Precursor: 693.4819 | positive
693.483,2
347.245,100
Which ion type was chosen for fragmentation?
[2M+H]+
Determine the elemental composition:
C19H30N4O2
MS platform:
Bruker timsTOF Pro 2
Collision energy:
20 eV
Collision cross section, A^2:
258.4
